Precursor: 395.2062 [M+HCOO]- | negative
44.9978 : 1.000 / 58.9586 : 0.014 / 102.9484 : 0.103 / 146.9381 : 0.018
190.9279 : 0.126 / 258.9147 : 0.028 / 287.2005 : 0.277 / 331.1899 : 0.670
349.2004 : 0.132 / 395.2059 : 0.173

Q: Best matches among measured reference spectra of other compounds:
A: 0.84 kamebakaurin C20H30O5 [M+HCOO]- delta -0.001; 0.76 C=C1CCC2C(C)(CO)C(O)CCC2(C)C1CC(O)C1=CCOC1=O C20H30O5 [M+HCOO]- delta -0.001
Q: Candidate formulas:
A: C21H31FOS (+0.1 ppm), C20H30O5 (-3.8 ppm), C16H26N6O3 (+3.9 ppm); 12 CHNOPSFCl formulas within 5 ppm
Q: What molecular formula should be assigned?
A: C20H30O5
Q: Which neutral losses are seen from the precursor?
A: CH2O2 (formic acid from the adduct) to 349.2004
Q: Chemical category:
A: Gamma butyrolactones
Q: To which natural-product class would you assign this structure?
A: Terpenoids / Diterpenoids / Labdane diterpenoids
Q: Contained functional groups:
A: lactone, alcohol
Q: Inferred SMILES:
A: C=C1CCC2C(C)(CO)C(O)CCC2(C)C1CC=C1C(=O)OCC1O
Q: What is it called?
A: Andrographolide
Q: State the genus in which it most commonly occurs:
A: Andrographis
Q: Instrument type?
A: Orbitrap ID-X
Q: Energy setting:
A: merged NCE 15/20/60
